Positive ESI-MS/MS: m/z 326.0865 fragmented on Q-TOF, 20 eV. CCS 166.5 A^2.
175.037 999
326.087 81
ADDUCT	[M+H]+
FORMULA	C13H10F3N5O2
PRECURSOR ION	C13H11F3N5O2+
RDBE	10
SMILES	Cn1ncc2c(=O)n(Cc3ccc(OC(F)(F)F)cc3)nnc21
